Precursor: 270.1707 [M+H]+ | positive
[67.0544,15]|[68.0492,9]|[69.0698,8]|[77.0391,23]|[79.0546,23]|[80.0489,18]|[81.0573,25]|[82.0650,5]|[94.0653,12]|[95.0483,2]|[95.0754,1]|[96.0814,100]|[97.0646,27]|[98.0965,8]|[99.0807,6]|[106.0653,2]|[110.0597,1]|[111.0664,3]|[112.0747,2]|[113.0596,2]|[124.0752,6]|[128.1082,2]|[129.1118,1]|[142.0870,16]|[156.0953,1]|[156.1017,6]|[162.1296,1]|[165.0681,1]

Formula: C14H23NO4
Precursor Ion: C14H24NO4+
Smiles: COCC1(C(=O)O)CCN(C(=O)C2CC2(C)C)CC1
Instrument: Bruker timsTOF Pro 2
Collision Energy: 60 eV
Ccs: 161.1
